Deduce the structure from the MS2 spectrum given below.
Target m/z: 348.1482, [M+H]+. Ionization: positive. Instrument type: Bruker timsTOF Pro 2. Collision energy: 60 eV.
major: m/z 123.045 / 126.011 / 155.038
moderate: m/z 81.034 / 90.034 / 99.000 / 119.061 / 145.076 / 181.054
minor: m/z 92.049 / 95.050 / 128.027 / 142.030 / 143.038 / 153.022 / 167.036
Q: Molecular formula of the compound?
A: C18H22ClN3O2
Q: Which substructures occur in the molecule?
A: amide; aniline nitrogen; pyridine; piperidine; furan; aryl chloride
Q: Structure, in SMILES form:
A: n1c(C)ccc(Cl)c1N1CCC(NC(=O)c2cc(C)oc2C)CC1
